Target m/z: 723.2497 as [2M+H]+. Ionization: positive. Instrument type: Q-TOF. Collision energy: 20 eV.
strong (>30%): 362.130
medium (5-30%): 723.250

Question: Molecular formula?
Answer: C16H19N5O3S
Question: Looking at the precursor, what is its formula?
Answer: C32H39N10O6S2+
